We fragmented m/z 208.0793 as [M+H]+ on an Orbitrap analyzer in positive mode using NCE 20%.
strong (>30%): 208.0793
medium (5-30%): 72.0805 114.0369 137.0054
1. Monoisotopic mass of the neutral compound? 207.0718
2. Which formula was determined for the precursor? C11H14NOS+
3. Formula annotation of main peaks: 137.0054 C7H5OS+, 114.0369 C5H8NS+, 72.0805 C4H10N+
4. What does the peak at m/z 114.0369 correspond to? C5H8NS+
5. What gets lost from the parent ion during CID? C4H9N (pyrrolidine) to 137.0054
6. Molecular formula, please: C11H13NOS
7. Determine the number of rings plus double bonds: 6
8. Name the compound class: Phenols / 1-hydroxy-4-unsubstituted benzenoids
9. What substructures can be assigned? phenol, benzene ring, pyrrolidine
10. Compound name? K-Ras-IN-1
11. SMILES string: Oc1ccccc1C(=S)N1CCCC1
